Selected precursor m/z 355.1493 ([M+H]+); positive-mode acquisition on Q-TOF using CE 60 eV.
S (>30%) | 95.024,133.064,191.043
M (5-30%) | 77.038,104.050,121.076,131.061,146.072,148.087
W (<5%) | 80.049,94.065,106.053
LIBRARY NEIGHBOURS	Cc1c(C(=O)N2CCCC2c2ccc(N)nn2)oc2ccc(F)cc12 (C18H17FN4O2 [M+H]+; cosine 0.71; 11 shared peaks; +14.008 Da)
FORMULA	C15H17F3N6O
FRAGMENTS	191.043 C7H6F3N2O+, 148.087 C8H10N3+, 146.072 C8H8N3+, 131.061 C8H7N2+, 121.076 C7H9N2+, 104.050 C7H6N+, 95.024 C4H3N2O+, 80.049 C5H6N+
SMILES	C1CCN(C(=O)c2cnn(CCC(F)(F)F)c2)C1c1ccc(N)nn1
